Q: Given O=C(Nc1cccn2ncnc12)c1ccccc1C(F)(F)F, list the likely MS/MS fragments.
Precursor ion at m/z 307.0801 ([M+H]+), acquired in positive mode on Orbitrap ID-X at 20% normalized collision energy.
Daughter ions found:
m=307.0805 i=100.0 <C14H10F3N4O+> | m=289.0701 i=85.0 <C14H8F3N4+> | m=267.0682 i=18.9 <C14H8FN4O+> | m=265.0724 i=3.3 | m=173.0211 i=22.2 <C8H4F3O+>
